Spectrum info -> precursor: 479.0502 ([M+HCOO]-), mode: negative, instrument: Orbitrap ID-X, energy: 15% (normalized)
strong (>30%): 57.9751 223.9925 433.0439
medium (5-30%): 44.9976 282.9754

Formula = C18H15FN4O4S2
Smiles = COc1ccc(CN(c2ncns2)S(=O)(=O)c2ccc(F)c(C#N)c2)c(OC)c1
